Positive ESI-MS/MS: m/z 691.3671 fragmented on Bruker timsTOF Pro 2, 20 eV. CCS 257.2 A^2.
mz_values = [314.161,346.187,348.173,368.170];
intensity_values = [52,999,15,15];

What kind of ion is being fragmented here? [2M+H]+. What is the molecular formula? C17H23N5O3. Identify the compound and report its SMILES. COC1(C(=O)N2CC(C)(c3nnc(-c4cn(C)cn4)o3)C2)CCCC1.
